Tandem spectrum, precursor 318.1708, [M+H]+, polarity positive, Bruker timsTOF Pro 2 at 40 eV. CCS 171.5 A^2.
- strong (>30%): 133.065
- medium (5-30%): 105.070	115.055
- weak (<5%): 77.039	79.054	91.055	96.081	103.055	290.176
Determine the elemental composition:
C18H23NO4
Structural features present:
carboxylic acid; amide; benzene ring; piperidine
What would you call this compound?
3-[1-(3,4-dihydro-1H-2-benzopyran-1-carbonyl)piperidin-3-yl]propanoic acid
Any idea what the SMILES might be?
O=C(O)CCC1CCCN(C(=O)C2OCCc3ccccc32)C1
